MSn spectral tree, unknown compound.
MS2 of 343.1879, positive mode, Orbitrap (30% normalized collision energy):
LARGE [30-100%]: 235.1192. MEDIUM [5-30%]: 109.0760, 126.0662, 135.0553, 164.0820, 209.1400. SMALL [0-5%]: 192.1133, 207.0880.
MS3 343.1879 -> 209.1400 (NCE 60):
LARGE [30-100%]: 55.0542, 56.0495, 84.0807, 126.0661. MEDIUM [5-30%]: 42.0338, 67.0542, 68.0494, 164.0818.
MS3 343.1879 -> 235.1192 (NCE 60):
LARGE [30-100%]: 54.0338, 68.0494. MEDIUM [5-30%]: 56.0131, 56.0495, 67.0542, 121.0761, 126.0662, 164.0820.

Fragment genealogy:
C17H23N6O2+ -(C7H6N2O)-> C10H17N4O+
C17H23N6O2+ -(C6H8N2)-> C11H15N4O2+
ADDUCT: [M+H]+
FORMULA: C17H22N6O2
SMILES: O=C(NCc1ccncc1)N1CCC(n2nc(C3CC3)[nH]c2=O)CC1
